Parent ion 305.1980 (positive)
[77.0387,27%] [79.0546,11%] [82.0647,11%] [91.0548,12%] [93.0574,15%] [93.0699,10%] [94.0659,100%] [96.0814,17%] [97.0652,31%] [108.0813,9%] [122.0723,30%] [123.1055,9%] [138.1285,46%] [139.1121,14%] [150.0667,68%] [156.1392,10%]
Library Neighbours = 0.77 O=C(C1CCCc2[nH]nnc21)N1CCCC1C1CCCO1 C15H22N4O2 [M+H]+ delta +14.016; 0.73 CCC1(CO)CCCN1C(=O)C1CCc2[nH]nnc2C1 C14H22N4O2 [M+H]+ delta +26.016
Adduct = [M+H]+
Candidate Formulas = C9H24N10S (+0.4 ppm), C16H24N4O2 (+2.6 ppm), C11H25ClN8 (+5.4 ppm); 12 CHNOPSFCl formulas within 10 ppm
Formula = C16H24N4O2
Smiles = CC1(C)CN(C(=O)C2CCCc3[nH]nnc32)C1C1CCCO1
Instrument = Bruker timsTOF Pro 2
Collision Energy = 60 eV
Ccs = 171.9
